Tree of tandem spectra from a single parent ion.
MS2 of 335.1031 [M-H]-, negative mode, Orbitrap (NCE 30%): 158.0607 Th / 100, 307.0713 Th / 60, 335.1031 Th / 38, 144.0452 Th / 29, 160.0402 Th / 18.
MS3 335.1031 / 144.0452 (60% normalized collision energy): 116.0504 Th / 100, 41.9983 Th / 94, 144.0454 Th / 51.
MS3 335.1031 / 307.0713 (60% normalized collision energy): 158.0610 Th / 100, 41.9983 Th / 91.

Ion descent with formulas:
C19H15N2O4-, minus C10H9NO3 gives C9H6NO-
C19H15N2O4-, minus C2H4 gives C17H11N2O4-
FORMULA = C19H16N2O4
SMILES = c1(NC(=O)c2cc(=O)n(C)c3ccccc23)ccc2c(c1)OCCO2
NAME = CeMMEC13
